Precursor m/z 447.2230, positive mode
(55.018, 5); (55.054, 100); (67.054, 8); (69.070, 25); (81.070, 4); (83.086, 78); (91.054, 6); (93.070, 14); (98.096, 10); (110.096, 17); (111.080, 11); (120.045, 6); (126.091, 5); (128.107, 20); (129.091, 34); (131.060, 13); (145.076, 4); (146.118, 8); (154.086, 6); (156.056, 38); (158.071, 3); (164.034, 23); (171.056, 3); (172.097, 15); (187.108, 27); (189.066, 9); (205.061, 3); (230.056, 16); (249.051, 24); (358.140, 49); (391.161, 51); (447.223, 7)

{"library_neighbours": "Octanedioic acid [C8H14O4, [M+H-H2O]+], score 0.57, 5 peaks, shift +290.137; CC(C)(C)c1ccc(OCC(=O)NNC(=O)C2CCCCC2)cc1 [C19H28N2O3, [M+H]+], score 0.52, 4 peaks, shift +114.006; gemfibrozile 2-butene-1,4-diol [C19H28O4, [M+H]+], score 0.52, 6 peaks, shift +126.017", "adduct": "[M+H]+", "neutral_mass": "446.2165", "formula": "C22H30N4O6", "fragments": "391.161 C18H23N4O6+, 358.140 C18H20N3O5+, 187.108 C8H15N2O3+, 156.056 C9H6N3+, 129.091 C7H13O2+, 83.086 C6H11+, 69.070 C5H9+, 55.054 C4H7+", "neutral_losses": "C4H8 (butene) to 391.161", "rdbe": "10", "class": "Benzenoids > Benzene and substituted derivatives > Phenylcarbamic acid esters", "smiles": "CC(C)(C)OC(=O)Nc1ccc(-c2cc(C(=O)NCCCCCCC(=O)NO)no2)cc1", "instrument": "Orbitrap ID-X", "collision_energy": "NCE 15/20/60 merged"}
